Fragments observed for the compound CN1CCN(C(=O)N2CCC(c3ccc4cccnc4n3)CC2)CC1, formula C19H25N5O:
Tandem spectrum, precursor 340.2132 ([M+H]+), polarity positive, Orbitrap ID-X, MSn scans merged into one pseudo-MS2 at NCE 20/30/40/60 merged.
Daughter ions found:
'240.113' '1.00' = C14H14N3O+, '169.076' '0.60' = C11H9N2+, '197.107' '0.45' = C13H13N2+
'340.213' '0.33' = C19H26N5O+, '168.068' '0.20' = C11H8N2+, '181.076' '0.17' = C12H9N2+
'170.084' '0.11' = C11H10N2+, '182.084' '0.10' = C12H10N2+, '183.092' '0.08' = C12H11N2+
'195.092' '0.07' = C13H11N2+, '127.086' '0.04' = C6H11N2O+, '115.054' '0.03'
'141.057' '0.03' = C10H7N+, '154.065' '0.03' = C11H8N+, '142.065' '0.03' = C10H8N+
'140.049' '0.03' = C10H6N+
